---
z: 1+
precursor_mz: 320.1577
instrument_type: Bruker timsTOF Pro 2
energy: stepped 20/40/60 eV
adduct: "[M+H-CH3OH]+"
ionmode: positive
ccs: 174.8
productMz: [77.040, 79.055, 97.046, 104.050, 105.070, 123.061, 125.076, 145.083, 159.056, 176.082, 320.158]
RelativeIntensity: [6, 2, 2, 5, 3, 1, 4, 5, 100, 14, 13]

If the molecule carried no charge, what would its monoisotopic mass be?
351.1758
Which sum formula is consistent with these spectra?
C18H23F2N3O2
Assign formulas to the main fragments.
176.082 C9H10N3O+; 159.056 C9H7N2O+; 145.083 C8H11F2+; 125.076 C8H10F+
Top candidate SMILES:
C(NC(=O)c1nn(C)c2ccccc12)C1(OC)CCC(C(F)F)CC1
